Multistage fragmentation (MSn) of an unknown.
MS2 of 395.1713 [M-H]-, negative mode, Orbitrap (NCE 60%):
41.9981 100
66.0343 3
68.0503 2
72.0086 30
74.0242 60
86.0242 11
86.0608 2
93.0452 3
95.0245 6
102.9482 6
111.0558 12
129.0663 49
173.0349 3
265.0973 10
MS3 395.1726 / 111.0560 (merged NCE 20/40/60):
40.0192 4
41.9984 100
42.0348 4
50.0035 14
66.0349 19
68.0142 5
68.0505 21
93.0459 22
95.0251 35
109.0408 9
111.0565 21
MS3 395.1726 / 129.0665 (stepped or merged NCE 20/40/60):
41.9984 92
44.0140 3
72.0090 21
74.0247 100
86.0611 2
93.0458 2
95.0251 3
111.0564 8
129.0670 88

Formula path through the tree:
C21H23N4O4-, minus C16H16N2O3 gives C5H7N2O-
C21H23N4O4-, minus C16H14N2O2 gives C5H9N2O2-
FORMULA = C21H24N4O4
SMILES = Cc1ccc(C(=O)Nc2cccc(CNC(=O)N3CCOC(C(N)=O)C3)c2)cc1
